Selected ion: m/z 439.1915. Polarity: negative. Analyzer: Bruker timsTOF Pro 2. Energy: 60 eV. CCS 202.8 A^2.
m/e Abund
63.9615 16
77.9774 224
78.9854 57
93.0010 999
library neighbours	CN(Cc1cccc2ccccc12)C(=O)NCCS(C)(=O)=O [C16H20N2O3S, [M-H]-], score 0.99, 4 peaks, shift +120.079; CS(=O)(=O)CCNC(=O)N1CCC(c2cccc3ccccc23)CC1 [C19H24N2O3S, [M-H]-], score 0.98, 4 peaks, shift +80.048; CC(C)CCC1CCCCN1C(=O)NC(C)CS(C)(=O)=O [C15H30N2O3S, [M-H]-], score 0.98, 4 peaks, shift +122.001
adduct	[M+HCOO]-
neutral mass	394.1926
formula	C20H30N2O4S
precursor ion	C21H31N2O6S-
smiles	CC1(C)CN(C(=O)NC(CS(C)(=O)=O)c2ccccc2)CC2(CCCC2)O1
